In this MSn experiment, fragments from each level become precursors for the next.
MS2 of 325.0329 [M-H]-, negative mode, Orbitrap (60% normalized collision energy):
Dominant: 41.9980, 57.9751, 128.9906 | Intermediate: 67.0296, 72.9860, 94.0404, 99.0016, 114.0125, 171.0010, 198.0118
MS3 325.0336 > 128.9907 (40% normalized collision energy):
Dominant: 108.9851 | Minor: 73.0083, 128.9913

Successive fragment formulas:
C13H11ClFN4OS- -(C7H8N4OS)-> C6H3ClF-
FORMULA	C13H12ClFN4OS
SMILES	Cc1nnc(N2CC(NC(=O)c3cc(F)cc(Cl)c3)C2)s1
